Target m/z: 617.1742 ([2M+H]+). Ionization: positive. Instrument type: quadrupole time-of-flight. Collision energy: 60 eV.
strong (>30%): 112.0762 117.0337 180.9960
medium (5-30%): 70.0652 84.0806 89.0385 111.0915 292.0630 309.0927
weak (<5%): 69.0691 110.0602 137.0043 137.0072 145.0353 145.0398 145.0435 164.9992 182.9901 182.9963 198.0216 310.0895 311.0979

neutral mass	308.0831
formula	C14H16N2O4S
precursor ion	C28H33N4O8S2+
fragments	180.9960 C8H5O3S+, 117.0337 C8H5O+, 112.0762 C6H10NO+, 111.0915 C6H11N2+, 110.0602 C6H8NO+, 89.0385 C7H5+, 84.0806 C5H10N+, 70.0652 C4H8N+
diagnostic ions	84.0806 = tetrahydropyridinium (piperidine type)
smiles	CC1NC(=O)CCC1NS(=O)(=O)c1cccc2ccoc12
